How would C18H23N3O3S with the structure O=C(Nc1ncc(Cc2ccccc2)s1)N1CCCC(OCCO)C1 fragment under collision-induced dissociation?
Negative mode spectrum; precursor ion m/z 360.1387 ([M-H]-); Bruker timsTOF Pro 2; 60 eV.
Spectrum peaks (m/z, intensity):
150.0673 100
155.0614 26
188.0411 22
128.0492 11
97.9955 6 C3H2N2S-
80.0503 5 C5H6N-
212.1086 3
